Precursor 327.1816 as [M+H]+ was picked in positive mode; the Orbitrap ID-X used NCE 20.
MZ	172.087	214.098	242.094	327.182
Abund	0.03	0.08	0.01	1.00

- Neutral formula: C18H22N4O2
- SMILES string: O=C(C1CN(c2cnc3ccccc3n2)CCO1)N1CCCCC1
